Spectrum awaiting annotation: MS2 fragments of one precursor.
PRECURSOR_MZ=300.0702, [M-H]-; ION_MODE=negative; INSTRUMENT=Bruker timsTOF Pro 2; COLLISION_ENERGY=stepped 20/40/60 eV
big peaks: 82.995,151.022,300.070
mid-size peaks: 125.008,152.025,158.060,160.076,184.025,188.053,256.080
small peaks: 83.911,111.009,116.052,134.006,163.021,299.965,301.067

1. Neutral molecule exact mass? 301.0773
2. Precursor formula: C16H14NO3S-
3. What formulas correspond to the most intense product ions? 256.080 C15H14NOS-, 188.053 C11H10NS-, 160.076 C10H10NO-, 151.022 C8H7OS-, 82.995 C4H3S-
4. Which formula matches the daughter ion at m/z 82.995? C4H3S-
5. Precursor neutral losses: CO2 (carbon dioxide) to 256.080
6. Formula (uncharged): C16H15NO3S
7. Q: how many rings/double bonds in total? 10
8. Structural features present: carboxylic acid; amide; benzene ring; thiophene
9. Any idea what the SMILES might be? O=C(O)C1CC1C(=O)N(Cc1ccsc1)c1ccccc1
